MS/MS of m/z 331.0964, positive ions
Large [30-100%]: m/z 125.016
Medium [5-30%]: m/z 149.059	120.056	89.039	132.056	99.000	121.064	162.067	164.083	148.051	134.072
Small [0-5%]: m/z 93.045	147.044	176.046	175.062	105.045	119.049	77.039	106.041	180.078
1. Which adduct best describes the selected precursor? [M+H]+
2. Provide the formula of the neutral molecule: C16H15ClN4O2
3. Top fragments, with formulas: 176.046 C8H6N3O2+, 162.067 C8H8N3O+, 148.051 C7H6N3O+, 134.072 C7H8N3+, 132.056 C7H6N3+, 125.016 C7H6Cl+, 120.056 C6H6N3+, 89.039 C7H5+
4. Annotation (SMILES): c1ccc(CNC(=O)c2cnc3c(cnn3C)c2OC)c(Cl)c1
5. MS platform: Bruker timsTOF Pro 2
6. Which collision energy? 60 eV
7. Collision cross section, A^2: 177.3
